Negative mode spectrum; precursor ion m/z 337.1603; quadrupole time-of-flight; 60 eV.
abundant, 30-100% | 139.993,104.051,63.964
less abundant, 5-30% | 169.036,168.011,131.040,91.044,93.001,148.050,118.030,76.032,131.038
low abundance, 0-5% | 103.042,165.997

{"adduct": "[M-H]-", "precursor_ion": "C17H25N2O3S-", "formula": "C17H26N2O3S", "rdbe": "6", "smiles": "N(CC(=O)N1CCCCCCC1)c1ccc(S(=O)(=O)CC)cc1"}
